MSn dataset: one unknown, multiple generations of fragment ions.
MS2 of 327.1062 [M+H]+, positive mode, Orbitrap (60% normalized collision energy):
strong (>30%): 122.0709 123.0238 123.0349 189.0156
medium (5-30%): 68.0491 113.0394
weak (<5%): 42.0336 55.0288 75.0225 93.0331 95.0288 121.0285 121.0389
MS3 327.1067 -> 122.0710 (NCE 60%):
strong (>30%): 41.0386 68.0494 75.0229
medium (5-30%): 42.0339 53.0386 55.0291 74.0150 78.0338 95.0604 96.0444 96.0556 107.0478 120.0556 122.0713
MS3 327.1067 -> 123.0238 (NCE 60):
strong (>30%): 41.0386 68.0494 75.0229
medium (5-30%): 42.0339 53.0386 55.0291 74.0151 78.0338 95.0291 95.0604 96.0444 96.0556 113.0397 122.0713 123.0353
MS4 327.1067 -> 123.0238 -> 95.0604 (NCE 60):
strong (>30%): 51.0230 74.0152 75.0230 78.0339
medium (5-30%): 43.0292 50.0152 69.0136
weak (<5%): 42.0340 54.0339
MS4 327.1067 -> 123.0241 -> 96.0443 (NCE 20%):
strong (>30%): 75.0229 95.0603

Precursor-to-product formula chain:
C14H14F3N4O2+ -(C8H6F3NO2)-> C6H8N3+
C14H14F3N4O2+ -(C7H10F2N4O)-> C7H4FO+
1. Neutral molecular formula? C14H13F3N4O2
2. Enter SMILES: O=C(NC1CCCn2ncnc21)c1ccccc1OC(F)(F)F
